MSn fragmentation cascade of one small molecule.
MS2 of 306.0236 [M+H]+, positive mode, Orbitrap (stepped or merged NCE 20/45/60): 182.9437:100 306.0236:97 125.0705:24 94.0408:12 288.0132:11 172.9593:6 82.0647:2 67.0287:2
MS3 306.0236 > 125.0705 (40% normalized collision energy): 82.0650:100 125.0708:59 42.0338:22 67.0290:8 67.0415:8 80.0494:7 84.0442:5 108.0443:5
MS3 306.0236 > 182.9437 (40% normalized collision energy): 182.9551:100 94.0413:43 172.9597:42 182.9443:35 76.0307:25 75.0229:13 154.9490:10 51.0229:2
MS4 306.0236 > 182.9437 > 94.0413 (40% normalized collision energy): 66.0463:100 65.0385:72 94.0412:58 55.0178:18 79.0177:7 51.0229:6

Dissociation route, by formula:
C13H13BrN3O+ -(C6H9N3)-> C7H4BrO+
What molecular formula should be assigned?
C13H12BrN3O
Molecular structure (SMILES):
c1c(C)nc(NC(=O)c2ccccc2Br)nc1C
